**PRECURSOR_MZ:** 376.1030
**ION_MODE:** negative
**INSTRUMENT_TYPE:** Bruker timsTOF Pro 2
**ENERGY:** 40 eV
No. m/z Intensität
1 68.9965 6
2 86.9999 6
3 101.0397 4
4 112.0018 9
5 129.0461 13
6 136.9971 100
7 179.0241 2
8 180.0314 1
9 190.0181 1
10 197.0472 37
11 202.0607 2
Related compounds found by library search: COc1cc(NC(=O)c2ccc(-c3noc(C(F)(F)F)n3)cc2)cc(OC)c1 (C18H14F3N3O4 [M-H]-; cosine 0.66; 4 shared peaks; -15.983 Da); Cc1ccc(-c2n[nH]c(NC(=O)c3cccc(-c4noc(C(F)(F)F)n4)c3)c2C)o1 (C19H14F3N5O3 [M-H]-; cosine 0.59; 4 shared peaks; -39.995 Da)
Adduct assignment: [M-H]-
What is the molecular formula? C17H14F3N5O2
Rings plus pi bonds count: 12
Candidate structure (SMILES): O=C(NC1(c2noc(C(F)(F)F)n2)CCCC1)c1cnnc2ccccc12
